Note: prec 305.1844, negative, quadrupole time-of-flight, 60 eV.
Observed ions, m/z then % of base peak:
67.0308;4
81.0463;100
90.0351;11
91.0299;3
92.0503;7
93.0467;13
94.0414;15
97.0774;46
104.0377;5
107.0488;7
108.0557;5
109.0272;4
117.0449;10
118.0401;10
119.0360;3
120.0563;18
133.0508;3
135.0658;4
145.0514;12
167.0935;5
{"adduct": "[M-H]-", "formula": "C13H22N8O", "groups": "methoxy; tertiary amine; pyrrolidine", "smiles": "COC1CN(Cc2nnnn2C(C)(C)C)CC1c1c[nH]nn1"}
